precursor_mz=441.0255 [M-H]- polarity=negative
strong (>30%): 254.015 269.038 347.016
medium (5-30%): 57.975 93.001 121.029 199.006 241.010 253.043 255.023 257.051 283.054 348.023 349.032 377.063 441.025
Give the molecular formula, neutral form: C17H18N2O6S3. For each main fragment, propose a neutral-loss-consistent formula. 349.032 C15H13N2O4S2-; 348.023 C15H12N2O4S2-; 347.016 C15H11N2O4S2-; 199.006 C8H7O4S-; 121.029 C7H5O2-. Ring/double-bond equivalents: 10. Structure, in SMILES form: CCS(=O)(=O)c1nc2ccc(NS(=O)(=O)c3cc(OC)ccc3OC)cc2s1. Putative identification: N-[2-(ETHANESULFONYL)-1,3-BENZOTHIAZOL-6-YL]-2,5-DIMETHOXYBENZENE-1-SULFONAMIDE. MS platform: Orbitrap ID-X. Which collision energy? NCE 45.
